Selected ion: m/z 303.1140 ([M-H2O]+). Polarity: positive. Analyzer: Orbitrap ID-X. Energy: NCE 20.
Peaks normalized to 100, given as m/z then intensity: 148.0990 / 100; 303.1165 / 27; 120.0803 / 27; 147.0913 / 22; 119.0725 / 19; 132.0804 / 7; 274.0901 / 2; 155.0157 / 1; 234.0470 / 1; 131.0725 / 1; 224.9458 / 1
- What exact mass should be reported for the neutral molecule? 321.1259
- Which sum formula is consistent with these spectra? C14H19N5O2S
- What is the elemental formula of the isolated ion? C14H17N5OS+
- Degree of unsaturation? 8
